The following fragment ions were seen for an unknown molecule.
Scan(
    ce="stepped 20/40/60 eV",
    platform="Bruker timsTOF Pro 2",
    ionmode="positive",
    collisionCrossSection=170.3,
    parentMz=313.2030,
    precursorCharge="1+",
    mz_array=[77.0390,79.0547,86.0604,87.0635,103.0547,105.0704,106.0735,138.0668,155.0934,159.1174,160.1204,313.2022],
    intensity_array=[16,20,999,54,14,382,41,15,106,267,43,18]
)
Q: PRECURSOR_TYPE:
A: [M+H]+
Q: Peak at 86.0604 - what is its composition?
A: C4H8NO+
Q: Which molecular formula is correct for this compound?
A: C18H24N4O
Q: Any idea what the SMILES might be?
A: Cc1cccc(C2(NC(=O)CCCn3cncn3)CCCC2)c1
